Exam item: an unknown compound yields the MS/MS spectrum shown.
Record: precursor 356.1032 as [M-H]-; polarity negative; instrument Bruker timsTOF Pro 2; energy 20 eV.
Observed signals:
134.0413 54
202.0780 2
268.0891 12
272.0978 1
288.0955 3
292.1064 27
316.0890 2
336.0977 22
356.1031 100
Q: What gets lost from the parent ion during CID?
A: FH (hydrogen fluoride) to 336.0977
Q: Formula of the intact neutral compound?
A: C16H15F4N3O2
Q: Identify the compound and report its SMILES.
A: O=C(O)C1CN(Cc2ccn(-c3ccc(F)cc3)n2)CC1C(F)(F)F
